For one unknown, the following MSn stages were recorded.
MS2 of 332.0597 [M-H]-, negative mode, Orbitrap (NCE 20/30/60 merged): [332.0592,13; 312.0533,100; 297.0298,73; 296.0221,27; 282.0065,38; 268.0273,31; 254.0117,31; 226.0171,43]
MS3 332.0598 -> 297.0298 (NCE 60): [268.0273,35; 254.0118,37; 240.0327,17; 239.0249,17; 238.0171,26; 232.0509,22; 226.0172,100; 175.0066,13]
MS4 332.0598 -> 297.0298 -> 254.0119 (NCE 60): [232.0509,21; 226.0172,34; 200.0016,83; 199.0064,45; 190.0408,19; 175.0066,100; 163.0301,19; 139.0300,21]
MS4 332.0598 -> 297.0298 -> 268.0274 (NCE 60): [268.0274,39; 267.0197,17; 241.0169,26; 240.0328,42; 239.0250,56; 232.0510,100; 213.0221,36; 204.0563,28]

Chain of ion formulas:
C16H12ClFN3O2- -(CH4F)-> C15H8ClN3O2- -(C2H3O)-> C13H5ClN3O-
C16H12ClFN3O2- -(CH4F)-> C15H8ClN3O2- -(CHO)-> C14H7ClN3O-
FORMULA	C16H13ClFN3O2
CLASS	Organoheterocyclic compounds > Diazanaphthalenes > Benzodiazines
SMILES	COc1cc2ncnc(Nc3ccc(Cl)cc3F)c2cc1OC
